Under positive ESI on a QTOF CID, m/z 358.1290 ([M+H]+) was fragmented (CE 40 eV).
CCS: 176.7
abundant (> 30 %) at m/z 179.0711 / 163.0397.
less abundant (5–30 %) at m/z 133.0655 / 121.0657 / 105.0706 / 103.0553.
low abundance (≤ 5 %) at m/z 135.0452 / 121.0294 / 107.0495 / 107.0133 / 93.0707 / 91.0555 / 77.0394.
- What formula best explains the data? C19H19NO6
- Write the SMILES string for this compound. O=C(O)COc1ccc(CCNC(=O)c2cccc3c2OCCO3)cc1
